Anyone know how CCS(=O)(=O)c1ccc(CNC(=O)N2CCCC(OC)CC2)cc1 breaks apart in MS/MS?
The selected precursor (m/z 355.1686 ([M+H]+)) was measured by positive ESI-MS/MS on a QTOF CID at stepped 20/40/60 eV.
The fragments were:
{"mz": 79.055, "i": 31} = C6H7+;
{"mz": 81.070, "i": 42} = C6H9+;
{"mz": 96.081, "i": 55} = C6H10N+;
{"mz": 98.097, "i": 179} = C6H12N+;
{"mz": 102.055, "i": 395};
{"mz": 107.049, "i": 63} = C7H7O+;
{"mz": 124.076, "i": 51} = C7H10NO+;
{"mz": 130.123, "i": 27} = C7H16NO+;
{"mz": 156.102, "i": 1000} = C8H14NO2+;
{"mz": 323.143, "i": 144} = C16H23N2O3S+;
{"mz": 355.167, "i": 106} = C17H27N2O4S+
